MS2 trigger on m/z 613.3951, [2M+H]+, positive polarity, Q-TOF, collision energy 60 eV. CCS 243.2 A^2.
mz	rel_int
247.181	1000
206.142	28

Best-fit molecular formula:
C17H26N2O3
Which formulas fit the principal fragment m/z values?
247.181 C15H23N2O+
Double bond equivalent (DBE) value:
6
Substructure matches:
ester, amide, methoxy, aniline nitrogen, benzene ring
Any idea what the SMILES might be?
CCC(Nc1ccc(C)c(NC(=O)C(C)(C)C)c1)C(=O)OC
